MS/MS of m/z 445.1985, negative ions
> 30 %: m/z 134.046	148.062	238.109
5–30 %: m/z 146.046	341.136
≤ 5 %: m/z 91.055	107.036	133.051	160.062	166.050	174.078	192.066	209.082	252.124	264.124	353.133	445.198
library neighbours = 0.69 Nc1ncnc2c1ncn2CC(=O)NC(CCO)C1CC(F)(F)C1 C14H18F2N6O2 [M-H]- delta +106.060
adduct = [M-H]-
neutral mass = 446.2066
formula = C24H26N6O3
smiles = COc1cc(OC)cc(C(=O)NCCn2ncc3c(NCCc4ccccc4)ncnc32)c1
instrument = Orbitrap ID-X
collision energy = NCE 45%
